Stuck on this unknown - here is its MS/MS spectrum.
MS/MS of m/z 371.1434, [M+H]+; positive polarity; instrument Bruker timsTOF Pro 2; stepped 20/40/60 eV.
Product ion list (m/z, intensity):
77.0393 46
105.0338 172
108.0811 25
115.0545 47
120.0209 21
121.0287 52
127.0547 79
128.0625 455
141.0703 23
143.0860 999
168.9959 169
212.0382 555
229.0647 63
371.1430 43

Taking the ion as [M+H]+, the neutral mass is 371.1434 - 1.0073 = 370.1361 Da.
Mass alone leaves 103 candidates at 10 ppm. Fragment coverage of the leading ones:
C17H23FN2O4S -0.4 ppm, 98%
C20H22N2O3S +2.7 ppm, 98%
C12H18N8O6 +3.2 ppm, 92%
C10H20F2N8O3S +3.8 ppm, 94%
Result: C20H22N2O3S (+2.7 ppm, RDBE 11). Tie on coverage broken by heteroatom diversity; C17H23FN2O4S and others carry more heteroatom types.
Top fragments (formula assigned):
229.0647 C17H9O+, loss of C3H14N2O2S
212.0382 C9H10NO3S+, loss of C11H13N
168.9959 C7H5O3S+, loss of C13H18N2
143.0860 C11H11+, loss of C9H12N2O3S
128.0625 C10H8+, loss of C10H15N2O3S
127.0547 C10H7+, loss of C10H16N2O3S
105.0338 C7H5O+, loss of C13H18N2O2S; benzoyl
Here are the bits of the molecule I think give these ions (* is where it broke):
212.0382 *C(=O)c1cccc(S(=O)(=O)N(C)C)c1
168.9959 *C(=O)c1cccc(S(*)(=O)=O)c1
143.0860 *C1C2CCc3ccccc3C12
128.0625 *C1CCc2ccccc2C1*
We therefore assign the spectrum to CN(C)S(=O)(=O)c1cccc(C(=O)NC2C3CCc4ccccc4C32)c1, a compound of formula C20H22N2O3S.
